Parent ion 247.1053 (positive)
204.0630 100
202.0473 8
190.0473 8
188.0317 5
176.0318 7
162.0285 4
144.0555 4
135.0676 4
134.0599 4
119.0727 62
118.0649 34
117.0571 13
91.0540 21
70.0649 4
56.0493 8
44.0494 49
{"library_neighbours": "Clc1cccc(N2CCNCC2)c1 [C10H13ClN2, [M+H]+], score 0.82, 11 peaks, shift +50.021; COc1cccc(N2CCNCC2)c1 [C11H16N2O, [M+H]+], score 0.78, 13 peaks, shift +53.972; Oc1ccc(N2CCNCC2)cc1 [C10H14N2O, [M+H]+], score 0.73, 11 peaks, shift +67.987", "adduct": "[M+H]+", "formula": "C11H13F3N2O", "fragments": "204.0630 C9H9F3NO+, 202.0473 C9H7F3NO+, 190.0473 C8H7F3NO+, 119.0727 C8H9N+, 118.0649 C8H8N+, 117.0571 C8H7N+, 56.0493 C3H6N+, 44.0494 C2H6N+", "rdbe": "5", "groups": "secondary amine, aniline nitrogen, benzene ring, piperazine, trifluoromethyl", "smiles": "FC(F)(F)Oc1ccc(N2CCNCC2)cc1", "instrument": "Orbitrap ID-X", "collision_energy": "60% (normalized)"}
